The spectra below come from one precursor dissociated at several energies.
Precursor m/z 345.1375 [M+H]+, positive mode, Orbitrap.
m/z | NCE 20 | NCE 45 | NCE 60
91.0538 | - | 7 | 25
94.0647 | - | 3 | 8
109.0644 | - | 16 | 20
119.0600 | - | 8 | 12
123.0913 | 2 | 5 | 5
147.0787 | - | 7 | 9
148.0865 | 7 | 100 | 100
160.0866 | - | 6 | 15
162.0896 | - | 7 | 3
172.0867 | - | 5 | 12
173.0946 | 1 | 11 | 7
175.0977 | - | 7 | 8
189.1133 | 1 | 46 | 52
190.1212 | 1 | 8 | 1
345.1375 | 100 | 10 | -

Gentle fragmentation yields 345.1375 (C17H21N4O2S+) as the main ion, while stronger fragmentation makes 148.0865 (C8H10N3+) the main ion.
{"fragments": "189.1133 C10H13N4+; 173.0946 C10H11N3+; 172.0867 C10H10N3+; 160.0866 C9H10N3+; 148.0865 C8H10N3+; 91.0538 C7H7+", "formula": "C17H20N4O2S", "smiles": "C(CNS(=O)(=O)c1cccc(C)c1)Cc1cnc2cc(C)nn2c1"}
